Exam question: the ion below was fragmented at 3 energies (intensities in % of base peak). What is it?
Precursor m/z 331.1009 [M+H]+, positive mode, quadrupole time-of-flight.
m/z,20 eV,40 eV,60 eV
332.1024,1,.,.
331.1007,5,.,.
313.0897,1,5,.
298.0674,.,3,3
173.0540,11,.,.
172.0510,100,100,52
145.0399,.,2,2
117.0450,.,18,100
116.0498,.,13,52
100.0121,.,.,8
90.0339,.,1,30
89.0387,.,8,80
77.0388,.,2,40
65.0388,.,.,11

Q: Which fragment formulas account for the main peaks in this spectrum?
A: 172.0510 C9H6N3O+, 77.0388 C6H5+
Q: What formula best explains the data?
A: C16H12F2N4O2
Q: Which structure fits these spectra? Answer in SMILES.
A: COc1c(F)cc(NC(=O)c2cnn(-c3ccccc3)n2)cc1F
